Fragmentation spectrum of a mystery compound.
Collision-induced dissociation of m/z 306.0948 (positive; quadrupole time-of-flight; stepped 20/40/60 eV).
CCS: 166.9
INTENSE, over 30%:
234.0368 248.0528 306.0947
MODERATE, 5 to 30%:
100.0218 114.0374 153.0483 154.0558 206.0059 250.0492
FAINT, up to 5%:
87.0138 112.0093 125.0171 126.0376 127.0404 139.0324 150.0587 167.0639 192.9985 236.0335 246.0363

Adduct [M+H]+ -> M = 306.0948 - 1.0073 = 305.0875 Da
Exam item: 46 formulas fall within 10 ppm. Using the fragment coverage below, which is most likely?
C11H19N3O3S2 +2.4 ppm, 86%
C9H21FNO5PS +4.3 ppm, 77%
C11H14ClF2N5O +6.7 ppm, 78%
Result: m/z 100.0218 explained (C4H6NS+, C11H19N3O3S2); not explained (C11H14ClF2N5O).
Assigned: C11H19N3O3S2; ppm error +2.4; rings + double bonds 4.
Peak-by-peak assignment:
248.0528 C8H14N3O2S2+, loss of C3H6O
246.0363 C8H12N3O2S2+, loss of C3H8O
234.0368 C7H12N3O2S2+, loss of C4H8O
206.0059 C5H8N3O2S2+, loss of C6H12O
154.0558 C7H10N2S+, loss of C4H10NO3S
153.0483 C7H9N2S+, loss of C4H11NO3S
100.0218 C4H6NS+, loss of C7H14N2O3S
Solution: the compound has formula C11H19N3O3S2 and SMILES Cc1nc(N(CCCCO)C2CC2)sc1S(N)(=O)=O.
